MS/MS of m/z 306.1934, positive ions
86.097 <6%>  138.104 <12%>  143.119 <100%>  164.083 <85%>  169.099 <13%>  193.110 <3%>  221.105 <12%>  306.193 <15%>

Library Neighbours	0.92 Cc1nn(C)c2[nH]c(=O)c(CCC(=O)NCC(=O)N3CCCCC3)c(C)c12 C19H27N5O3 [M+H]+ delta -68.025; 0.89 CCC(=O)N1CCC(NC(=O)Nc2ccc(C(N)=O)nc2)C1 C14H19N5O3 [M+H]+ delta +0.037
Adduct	[M+H]+
Formula	C15H23N5O2
Fragments	221.105 C10H13N4O2+, 169.099 C8H13N2O2+, 164.083 C8H10N3O+, 143.119 C7H15N2O+, 138.104 C7H12N3+
Smiles	O=C(NCC(=O)N1CCCCC1)NC1CCc2[nH]cnc2C1
Instrument	Bruker timsTOF Pro 2
Collision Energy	20 eV
Ccs	173.0
